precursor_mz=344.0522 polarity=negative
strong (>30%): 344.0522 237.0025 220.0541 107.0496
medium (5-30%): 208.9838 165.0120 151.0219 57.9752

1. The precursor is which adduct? [M-H]-
2. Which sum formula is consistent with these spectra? C16H15N3O2S2
3. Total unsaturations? 11
4. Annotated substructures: amide, benzene ring, thiophene
5. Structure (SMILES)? Cc1ccc(OCc2nnc(NC(=O)Cc3cccs3)s2)cc1
6. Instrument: Orbitrap ID-X
7. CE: NCE 20
